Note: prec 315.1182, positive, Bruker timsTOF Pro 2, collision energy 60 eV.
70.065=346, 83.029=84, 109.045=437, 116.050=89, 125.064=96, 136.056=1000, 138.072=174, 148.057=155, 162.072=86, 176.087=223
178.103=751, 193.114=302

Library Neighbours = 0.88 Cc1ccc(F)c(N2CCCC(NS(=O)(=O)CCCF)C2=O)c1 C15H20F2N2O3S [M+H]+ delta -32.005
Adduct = [M+H]+
Neutral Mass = 314.1100
Formula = C14H19FN2O3S
Smiles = CCS(=O)(=O)NC1CCCN(c2cc(C)ccc2F)C1=O
